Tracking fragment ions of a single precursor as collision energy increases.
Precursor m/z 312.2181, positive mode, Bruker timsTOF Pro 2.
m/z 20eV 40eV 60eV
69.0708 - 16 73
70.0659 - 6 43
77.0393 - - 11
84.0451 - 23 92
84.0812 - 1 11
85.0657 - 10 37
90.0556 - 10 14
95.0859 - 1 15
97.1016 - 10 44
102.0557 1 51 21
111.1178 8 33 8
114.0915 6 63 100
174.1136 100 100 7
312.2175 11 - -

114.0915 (C6H12NO+) becomes the base peak at high energy, while 174.1136 (C8H16NO3+) holds that role at low energy.
adduct: [M+H]+
fragments: 174.1136 C8H16NO3+, 114.0915 C6H12NO+, 111.1178 C8H15+, 102.0557 C4H8NO2+, 97.1016 C7H13+, 95.0859 C7H11+, 90.0556 C3H8NO2+, 85.0657 C5H9O+
formula: C17H29NO4
smiles: O=C(O)CCN(C(=O)CC1CCCCCC1)C1CCOCC1
name: 3-[2-cycloheptyl-N-(oxan-4-yl)acetamido]propanoic acid
